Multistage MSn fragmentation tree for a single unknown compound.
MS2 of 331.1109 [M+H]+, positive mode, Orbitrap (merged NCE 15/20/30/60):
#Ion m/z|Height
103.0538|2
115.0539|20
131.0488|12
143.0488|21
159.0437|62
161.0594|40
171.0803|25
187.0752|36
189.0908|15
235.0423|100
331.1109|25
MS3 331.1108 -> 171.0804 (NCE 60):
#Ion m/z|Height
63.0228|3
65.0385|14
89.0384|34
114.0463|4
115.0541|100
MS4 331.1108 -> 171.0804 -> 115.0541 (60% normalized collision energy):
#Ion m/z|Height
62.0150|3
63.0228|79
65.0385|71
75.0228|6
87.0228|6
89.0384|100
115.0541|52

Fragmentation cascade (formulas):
C17H19N2O3S+ -(C5H8N2O2S)-> C12H11O+ -(C3H4O)-> C9H7+
Give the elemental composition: C17H18N2O3S
Structural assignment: CCOc1ccc(S(=O)(=O)n2ccnc2CC)c2ccccc12
